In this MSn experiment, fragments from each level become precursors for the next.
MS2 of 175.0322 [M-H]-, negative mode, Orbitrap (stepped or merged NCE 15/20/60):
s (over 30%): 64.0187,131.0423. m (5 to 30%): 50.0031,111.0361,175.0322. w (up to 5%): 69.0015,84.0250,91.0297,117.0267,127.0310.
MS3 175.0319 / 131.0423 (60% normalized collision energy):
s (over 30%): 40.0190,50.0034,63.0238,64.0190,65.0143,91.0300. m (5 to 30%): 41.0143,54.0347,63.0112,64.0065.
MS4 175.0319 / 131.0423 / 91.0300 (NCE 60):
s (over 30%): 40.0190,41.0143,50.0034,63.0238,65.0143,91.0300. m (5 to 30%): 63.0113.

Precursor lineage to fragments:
C6H5F2N2O2-, minus CO2 gives C5H5F2N2-, minus F2H2 gives C5H3N2-
Which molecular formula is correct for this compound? C6H6F2N2O2
Title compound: 5-(difluoromethyl)-1-methyl-1H-pyrazole-4-carboxylic acid
Best-matching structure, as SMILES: FC(F)c1c(C(=O)O)cnn1C
